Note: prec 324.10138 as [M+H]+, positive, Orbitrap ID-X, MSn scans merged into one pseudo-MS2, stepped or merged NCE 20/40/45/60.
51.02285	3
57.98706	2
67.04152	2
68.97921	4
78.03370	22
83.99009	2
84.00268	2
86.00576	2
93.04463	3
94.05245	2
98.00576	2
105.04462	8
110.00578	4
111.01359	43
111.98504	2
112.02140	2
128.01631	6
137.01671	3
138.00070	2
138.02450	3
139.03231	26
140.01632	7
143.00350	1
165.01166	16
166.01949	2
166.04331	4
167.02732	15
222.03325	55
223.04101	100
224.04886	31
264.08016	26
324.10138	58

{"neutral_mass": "323.0940", "candidate_formulas": "C14H17N3O4S (+0.4 ppm), C13H15FN5O2P (-2.0 ppm), C17H13F4NO (+2.4 ppm), C15H18FN3S2 (+4.6 ppm), C11H15F6NO3 (-4.7 ppm); 35 CHNOPSFCl formulas within 5 ppm", "formula": "C14H17N3O4S", "fragments": "264.08016 C12H14N3O2S+, 224.04886 C9H10N3O2S+, 222.03325 C9H8N3O2S+, 166.04331 C7H8N3S+, 68.97921 C3HS+", "groups": "ester; methoxy; thioether; pyridine; pyrimidine", "smiles": "CCC(Sc1ccnc2c1c(=O)n(C)c(=O)n2C)C(=O)OC"}
